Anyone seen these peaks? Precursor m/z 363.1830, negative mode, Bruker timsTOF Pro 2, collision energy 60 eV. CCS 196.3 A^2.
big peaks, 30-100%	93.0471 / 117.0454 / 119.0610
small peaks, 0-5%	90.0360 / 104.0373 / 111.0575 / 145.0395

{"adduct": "[M-H]-", "formula": "C21H24N4O2", "name": "4-cyclopropyl-N-[1-(3-phenylpropanoyl)pyrrolidin-3-yl]pyrimidine-5-carboxamide", "smiles": "C1CC1c1ncncc1C(=O)NC1CCN(C(=O)CCc2ccccc2)C1"}
